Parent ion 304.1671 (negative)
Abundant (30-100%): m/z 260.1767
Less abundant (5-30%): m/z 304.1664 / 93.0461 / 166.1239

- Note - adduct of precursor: [M-H]-
- Which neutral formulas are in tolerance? C16H23N3O3 (+1.4 ppm), C14H25F2N3S (+2.1 ppm), C13H24FN3O4 (-2.3 ppm), C11H24ClN7O (+4.2 ppm), C11H23F4N3O2 (+5.7 ppm); 15 CHNOPSFCl formulas within 10 ppm
- What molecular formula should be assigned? C16H23N3O3
- Neutral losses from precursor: CO2 (carbon dioxide) to 260.1767
- Can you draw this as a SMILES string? n1c(NC2CCCC(C(=O)NC(C)C)C2)cccc1C(=O)O
- Instrument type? Bruker timsTOF Pro 2
- Collision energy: 20 eV
- CCS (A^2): 174.9
